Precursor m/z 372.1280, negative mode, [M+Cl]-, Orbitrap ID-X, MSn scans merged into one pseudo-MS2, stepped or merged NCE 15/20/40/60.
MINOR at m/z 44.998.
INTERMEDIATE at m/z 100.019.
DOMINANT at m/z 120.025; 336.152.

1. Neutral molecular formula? C20H20FN3O
2. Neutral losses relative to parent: ClH (hydrogen chloride) to 336.152
3. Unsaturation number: 12
4. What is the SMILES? CC1CCCCN1c1ccc(NC(=O)c2ccc(C#N)cc2F)cc1
